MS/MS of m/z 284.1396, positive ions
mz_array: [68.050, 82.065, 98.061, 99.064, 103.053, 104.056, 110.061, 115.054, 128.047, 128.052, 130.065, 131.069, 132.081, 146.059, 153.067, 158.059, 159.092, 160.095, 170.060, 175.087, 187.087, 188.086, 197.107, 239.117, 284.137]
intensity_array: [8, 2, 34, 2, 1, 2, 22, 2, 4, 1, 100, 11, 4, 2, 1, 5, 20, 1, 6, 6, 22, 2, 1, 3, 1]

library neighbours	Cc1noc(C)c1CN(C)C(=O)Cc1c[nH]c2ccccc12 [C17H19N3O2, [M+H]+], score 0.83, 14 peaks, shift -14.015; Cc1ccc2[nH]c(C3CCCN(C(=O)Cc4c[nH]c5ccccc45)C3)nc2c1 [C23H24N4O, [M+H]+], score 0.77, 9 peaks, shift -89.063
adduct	[M+H]+
formula	C16H17N3O2
precursor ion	C16H18N3O2+
fragments	187.087 C11H11N2O+; 130.065 C9H8N+; 98.061 C5H8NO+
groups	amide; benzene ring; indole
smiles	Cc1noc(C)c1CNC(=O)Cc1c[nH]c2ccccc12
instrument	Bruker timsTOF Pro 2
collision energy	20/40/60 eV combined
ccs	237.4
